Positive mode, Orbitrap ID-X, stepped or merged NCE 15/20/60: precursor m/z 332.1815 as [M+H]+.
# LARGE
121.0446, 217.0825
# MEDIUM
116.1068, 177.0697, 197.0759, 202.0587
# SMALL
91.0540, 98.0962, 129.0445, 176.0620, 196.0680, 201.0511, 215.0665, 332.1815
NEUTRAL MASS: 331.1748
CANDIDATE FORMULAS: C20H23F2NO (-1.7 ppm), C16H30NO2PS (+2.2 ppm), C15H23F6N (+2.3 ppm), C15H26FN3O2S (+3.8 ppm); 17 CHNOPSFCl formulas within 5 ppm
FORMULA: C20H23F2NO
PRECURSOR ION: C20H24F2NO+
FRAGMENTS: 217.0825 C14H11F2+; 197.0759 C14H10F+; 177.0697 C14H9+; 121.0446 C8H6F+; 116.1068 C6H14NO+
SMILES: c1cc(C(C)(OCCN2CCCC2)c2ccc(F)cc2)ccc1F
